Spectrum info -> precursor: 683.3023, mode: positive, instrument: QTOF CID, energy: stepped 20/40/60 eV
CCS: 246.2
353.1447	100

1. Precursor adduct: [2M+Na]+
2. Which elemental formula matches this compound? C16H21F3N2O2
